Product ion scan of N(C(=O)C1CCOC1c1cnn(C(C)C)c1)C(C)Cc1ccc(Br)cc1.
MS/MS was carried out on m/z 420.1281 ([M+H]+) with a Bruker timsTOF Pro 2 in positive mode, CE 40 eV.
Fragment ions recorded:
mz:139.0872 int:100
mz:121.0764 int:66
mz:168.9652 int:20
mz:378.0815 int:16
mz:196.9965 int:14
